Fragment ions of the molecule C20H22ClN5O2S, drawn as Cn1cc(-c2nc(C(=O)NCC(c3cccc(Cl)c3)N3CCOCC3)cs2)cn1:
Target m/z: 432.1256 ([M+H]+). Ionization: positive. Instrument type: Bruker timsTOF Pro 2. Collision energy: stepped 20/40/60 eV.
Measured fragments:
m/z	Abund	Ion
192.023	100	C8H6N3OS+
345.057	32	C16H14ClN4OS+
120.056	26
432.126	15	C20H23ClN5O2S+
164.028	14	C7H6N3S+
